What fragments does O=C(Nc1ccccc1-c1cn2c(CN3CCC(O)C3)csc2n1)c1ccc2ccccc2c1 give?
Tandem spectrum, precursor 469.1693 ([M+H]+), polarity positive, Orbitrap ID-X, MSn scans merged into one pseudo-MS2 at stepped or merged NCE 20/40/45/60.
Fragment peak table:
strong (>30%): 145.065 155.049 155.060
medium (5-30%): 51.023 77.039 95.049 117.070 127.054
